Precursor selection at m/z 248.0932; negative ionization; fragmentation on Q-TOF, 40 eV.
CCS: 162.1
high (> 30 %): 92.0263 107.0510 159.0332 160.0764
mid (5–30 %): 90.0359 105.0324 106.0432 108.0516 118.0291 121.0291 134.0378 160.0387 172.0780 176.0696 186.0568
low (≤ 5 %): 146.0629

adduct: [M-H]-
formula: C13H15NO4
precursor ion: C13H14NO4-
smiles: C(=O)(O)C1CCCN1C(=O)c1ccc(OC)cc1
